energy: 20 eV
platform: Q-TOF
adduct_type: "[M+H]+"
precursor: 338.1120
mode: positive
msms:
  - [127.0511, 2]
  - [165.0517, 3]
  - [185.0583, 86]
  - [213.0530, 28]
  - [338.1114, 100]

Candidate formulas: C9H21ClFN3O7 (-1.4 ppm), C16H14F3N3O2 (+2.7 ppm), C11H17F2N5O3S (+8.0 ppm), C8H22Cl2FN7S (+8.5 ppm); 73 CHNOPSFCl formulas within 10 ppm. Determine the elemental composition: C16H14F3N3O2. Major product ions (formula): 213.0530 C11H8F3O+; 185.0583 C10H8F3+. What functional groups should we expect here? amide, benzene ring, pyrimidine, trifluoromethyl. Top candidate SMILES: Cc1cc(NC(=O)C2(c3ccc(C(F)(F)F)cc3)CC2)nc(=O)[nH]1.
